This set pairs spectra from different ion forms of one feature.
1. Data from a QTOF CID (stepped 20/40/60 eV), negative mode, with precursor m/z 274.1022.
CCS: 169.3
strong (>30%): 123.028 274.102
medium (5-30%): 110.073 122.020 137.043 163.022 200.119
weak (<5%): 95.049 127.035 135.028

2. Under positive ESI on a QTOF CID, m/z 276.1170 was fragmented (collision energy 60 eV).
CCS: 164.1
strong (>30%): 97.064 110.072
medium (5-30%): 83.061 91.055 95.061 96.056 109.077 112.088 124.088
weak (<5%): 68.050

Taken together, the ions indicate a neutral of 275.1095 from 274.1022 as [M-H]-; 275.1097 from 276.1170 as [M+H]+.
Question: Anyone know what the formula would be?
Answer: C14H17N3OS
Question: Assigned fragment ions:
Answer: from the [M-H]- precursor, 163.022 C9H7OS-, 137.043 C8H9S-, 123.028 C7H7S-, 122.020 C7H6S-, 110.073 C5H8N3-
Question: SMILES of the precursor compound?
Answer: c1c(C)nn(C)c1NC(=O)CSc1ccccc1C
Question: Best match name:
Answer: N-(1,3-dimethyl-1H-pyrazol-5-yl)-2-[(2-methylphenyl)sulfanyl]acetamide
